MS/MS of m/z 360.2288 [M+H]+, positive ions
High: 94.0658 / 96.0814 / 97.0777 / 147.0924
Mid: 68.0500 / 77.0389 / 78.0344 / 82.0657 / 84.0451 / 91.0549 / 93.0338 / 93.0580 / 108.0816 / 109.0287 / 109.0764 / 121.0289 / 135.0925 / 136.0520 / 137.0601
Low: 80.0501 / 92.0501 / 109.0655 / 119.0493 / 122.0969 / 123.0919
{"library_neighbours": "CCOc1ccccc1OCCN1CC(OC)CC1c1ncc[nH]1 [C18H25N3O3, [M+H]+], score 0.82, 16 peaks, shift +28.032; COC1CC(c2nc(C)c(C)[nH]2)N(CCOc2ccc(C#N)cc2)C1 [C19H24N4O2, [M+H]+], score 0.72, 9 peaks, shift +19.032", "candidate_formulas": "C20H29N3O3 (+1.8 ppm), C10H27F2N9O3 (+2.9 ppm), C12H30FN5O6 (+9.8 ppm); 28 CHNOPSFCl formulas within 10 ppm", "formula": "C20H29N3O3", "fragments": "147.0924 C9H11N2+, 137.0601 C8H9O2+, 121.0289 C7H5O2+, 109.0764 C6H9N2+, 108.0816 C7H10N+, 97.0777 C5H9N2+, 96.0814 C6H10N+, 94.0658 C6H8N+", "smiles": "CCOc1ccccc1OCCN1CC(OC)CC1c1nc(C)c(C)[nH]1", "instrument": "Bruker timsTOF Pro 2", "collision_energy": "60 eV", "ccs": "181.6"}
